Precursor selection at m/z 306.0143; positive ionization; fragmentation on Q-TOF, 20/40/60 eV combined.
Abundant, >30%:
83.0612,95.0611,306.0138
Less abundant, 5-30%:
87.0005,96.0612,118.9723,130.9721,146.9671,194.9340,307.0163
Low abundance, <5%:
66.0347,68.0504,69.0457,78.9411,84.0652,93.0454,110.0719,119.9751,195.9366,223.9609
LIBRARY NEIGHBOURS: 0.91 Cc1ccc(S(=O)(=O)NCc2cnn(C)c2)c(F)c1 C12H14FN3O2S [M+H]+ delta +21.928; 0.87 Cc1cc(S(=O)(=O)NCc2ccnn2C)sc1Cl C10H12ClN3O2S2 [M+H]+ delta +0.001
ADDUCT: [M+H]+
FORMULA: C10H12ClN3O2S2
PRECURSOR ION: C10H13ClN3O2S2+
FRAGMENTS: 194.9340 C5H4ClO2S2+, 130.9721 C5H4ClS+, 118.9723 C4H4ClS+, 95.0611 C5H7N2+, 83.0612 C4H7N2+
SMILES: Clc1sc(S(=O)(=O)NCc2c[nH]nc2C)cc1C
